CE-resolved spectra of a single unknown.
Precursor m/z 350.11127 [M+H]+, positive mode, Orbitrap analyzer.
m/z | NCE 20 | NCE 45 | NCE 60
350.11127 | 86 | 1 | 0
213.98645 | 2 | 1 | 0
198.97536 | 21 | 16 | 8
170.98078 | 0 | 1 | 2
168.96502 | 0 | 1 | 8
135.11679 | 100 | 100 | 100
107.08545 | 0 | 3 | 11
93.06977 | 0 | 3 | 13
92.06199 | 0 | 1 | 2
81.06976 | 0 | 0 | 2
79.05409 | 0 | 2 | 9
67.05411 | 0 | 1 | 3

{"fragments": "198.97536 C8H8BrO+, 135.11679 C10H15+, 107.08545 C8H11+, 93.06977 C7H9+", "formula": "C18H24BrNO", "name": "ABMA", "smiles": "COc1ccc(Br)cc1CNC12CC3CC(CC(C3)C1)C2"}
